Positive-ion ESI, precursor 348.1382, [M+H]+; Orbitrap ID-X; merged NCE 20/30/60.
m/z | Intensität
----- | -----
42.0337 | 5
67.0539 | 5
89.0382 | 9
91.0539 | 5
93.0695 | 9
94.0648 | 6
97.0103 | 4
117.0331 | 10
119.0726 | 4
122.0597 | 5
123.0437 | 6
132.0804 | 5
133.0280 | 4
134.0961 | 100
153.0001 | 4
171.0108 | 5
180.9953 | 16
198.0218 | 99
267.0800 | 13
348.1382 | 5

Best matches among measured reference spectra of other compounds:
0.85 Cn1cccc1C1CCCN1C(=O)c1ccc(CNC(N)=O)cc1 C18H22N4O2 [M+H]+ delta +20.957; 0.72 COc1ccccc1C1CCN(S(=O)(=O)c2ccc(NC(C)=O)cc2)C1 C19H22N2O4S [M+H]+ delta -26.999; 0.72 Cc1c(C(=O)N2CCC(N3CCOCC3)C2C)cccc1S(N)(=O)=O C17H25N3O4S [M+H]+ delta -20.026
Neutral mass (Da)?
347.1304
What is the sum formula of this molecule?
C17H21N3O3S
Precursor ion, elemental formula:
C17H22N3O3S+
Which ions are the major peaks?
198.0218 C8H8NO3S+, 180.9953 C8H5O3S+, 134.0961 C9H12N+
Connectivity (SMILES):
Cc1c(C(=O)N2CCCC2c2cccn2C)cccc1S(N)(=O)=O
